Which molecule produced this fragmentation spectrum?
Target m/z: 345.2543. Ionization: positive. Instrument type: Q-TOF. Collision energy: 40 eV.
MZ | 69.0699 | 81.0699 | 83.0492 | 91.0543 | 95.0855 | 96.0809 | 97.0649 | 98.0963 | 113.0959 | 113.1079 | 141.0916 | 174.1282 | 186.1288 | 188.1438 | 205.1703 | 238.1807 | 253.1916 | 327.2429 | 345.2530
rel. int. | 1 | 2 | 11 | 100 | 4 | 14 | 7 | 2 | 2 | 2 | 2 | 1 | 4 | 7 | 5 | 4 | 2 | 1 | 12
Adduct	[M+H]+
Neutral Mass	344.2464
Precursor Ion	C21H33N2O2+
Fragments	205.1703 C13H21N2+, 188.1438 C13H18N+, 186.1288 C13H16N+, 97.0649 C6H9O+, 96.0809 C6H10N+, 95.0855 C7H11+, 91.0543 C7H7+, 83.0492 C5H7O+
Diagnostic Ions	91.0543 = benzyl/tropylium
Formula	C21H32N2O2
Rdbe	7
Groups	amide, tertiary amine, benzene ring, pyrrolidine
Smiles	CC(C(=O)NCC1CC(C)N(Cc2ccccc2)C1)C1CCOCC1
